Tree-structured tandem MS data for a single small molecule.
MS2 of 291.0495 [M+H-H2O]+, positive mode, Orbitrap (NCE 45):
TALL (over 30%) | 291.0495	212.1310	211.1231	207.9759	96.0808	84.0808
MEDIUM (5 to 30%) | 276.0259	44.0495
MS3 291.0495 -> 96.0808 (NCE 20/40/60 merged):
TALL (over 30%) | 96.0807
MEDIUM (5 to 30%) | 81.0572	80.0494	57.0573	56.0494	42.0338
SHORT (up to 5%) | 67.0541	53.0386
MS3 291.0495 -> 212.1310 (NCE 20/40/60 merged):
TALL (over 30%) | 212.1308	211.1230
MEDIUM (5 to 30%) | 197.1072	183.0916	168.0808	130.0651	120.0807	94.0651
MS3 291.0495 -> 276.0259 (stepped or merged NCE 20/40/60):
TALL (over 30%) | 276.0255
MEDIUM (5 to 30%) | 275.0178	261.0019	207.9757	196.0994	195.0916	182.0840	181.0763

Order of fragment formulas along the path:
C14H16BrN2+ -(C8H6BrN)-> C6H10N+
C14H16BrN2+ -(Br)-> C14H16N2+
C14H16BrN2+ -(CH3)-> C13H13BrN2+
1. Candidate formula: C14H17BrN2O
2. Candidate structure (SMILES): c1c(Br)ccc2[nH]cc(C(O)C3CCCN3C)c12
